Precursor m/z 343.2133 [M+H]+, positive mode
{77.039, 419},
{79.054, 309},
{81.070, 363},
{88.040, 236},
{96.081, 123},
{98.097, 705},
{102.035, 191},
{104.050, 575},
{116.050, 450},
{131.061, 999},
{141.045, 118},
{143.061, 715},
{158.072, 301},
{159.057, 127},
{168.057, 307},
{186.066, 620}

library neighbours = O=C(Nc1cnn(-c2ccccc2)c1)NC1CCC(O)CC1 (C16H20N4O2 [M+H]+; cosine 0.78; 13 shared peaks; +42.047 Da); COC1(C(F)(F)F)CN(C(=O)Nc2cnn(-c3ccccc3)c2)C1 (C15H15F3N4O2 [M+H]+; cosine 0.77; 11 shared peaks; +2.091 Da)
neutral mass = 342.2056
candidate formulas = C19H26N4O2 (+1.3 ppm), C14H27ClN8 (+3.8 ppm), C16H27F5N2 (-10.0 ppm); 34 CHNOPSFCl formulas within 10 ppm
formula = C19H26N4O2
fragments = 186.066 C10H8N3O+; 168.057 C10H6N3+; 143.061 C9H7N2+; 104.050 C7H6N+; 98.097 C6H12N+; 81.070 C6H9+; 79.054 C6H7+; 77.039 C6H5+
groups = urea; benzene ring; pyrazole
smiles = CCCOC1CCCN(C(=O)Nc2cnn(-c3ccccc3)c2)CC1
instrument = Bruker timsTOF Pro 2
collision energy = 60 eV
ccs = 188.9
